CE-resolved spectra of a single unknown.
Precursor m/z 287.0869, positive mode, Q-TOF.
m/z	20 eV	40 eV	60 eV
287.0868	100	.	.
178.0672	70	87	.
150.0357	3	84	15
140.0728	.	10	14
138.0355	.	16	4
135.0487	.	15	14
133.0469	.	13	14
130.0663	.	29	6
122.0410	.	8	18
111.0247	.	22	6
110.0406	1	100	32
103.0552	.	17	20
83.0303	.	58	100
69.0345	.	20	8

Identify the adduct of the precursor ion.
[M+H]+
Interpreted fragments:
178.0672 C10H9FNO+, 150.0357 C8H5FNO+, 138.0355 C7H5FNO+, 122.0410 C7H5FN+, 110.0406 C6H5FN+, 69.0345 C4H5O+
Composition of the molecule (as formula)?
C12H15FN2O3S
Structure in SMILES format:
CN(C)S(=O)(=O)c1cc(NC(=O)C2CC2)ccc1F
